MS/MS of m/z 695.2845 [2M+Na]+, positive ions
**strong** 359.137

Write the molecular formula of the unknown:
C20H20N2O3
Give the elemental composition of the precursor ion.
C40H40N4NaO6+
Rings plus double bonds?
12
Instrument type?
Bruker timsTOF Pro 2
CE:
60 eV
Collision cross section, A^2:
255.5
